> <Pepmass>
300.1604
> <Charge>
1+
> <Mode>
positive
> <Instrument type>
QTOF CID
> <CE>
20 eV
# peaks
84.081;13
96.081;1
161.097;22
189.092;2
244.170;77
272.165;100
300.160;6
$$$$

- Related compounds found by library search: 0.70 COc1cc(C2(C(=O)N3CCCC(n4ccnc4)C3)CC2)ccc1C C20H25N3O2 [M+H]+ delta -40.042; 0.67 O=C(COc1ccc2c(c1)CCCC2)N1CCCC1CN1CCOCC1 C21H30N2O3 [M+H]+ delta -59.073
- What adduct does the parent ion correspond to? [M+H-H2O]+
- Formula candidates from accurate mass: C13H26F3NO2S (+0.2 ppm), C11H20F5N5 (-0.6 ppm), C18H23NO4 (+3.1 ppm), C13H24ClN5O2 (+5.8 ppm), C14H25FN3O2P (-9.9 ppm); 26 CHNOPSFCl formulas within 10 ppm
- Which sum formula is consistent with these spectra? C18H23NO4
- Formula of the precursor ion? C18H22NO3+
- Rings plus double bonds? 8
- Identify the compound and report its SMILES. C1CN(C(=O)C2(Cc3ccccc3)CCC2)CC(CC(=O)O)O1
